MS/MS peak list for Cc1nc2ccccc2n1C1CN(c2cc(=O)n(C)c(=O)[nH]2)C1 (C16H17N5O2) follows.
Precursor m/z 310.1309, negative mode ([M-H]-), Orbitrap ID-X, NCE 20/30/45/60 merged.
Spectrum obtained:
above 30% of base peak: 131.0607 [C8H7N2-] 152.0458 [C6H6N3O2-] 310.1305 [C16H16N5O2-] | 5-30%: 125.0349 [C5H5N2O2-] 178.0615 [C8H8N3O2-] | below 5%: 41.9980 [CNO-] 84.0449 121.0401 150.0300 [C6H4N3O2-]
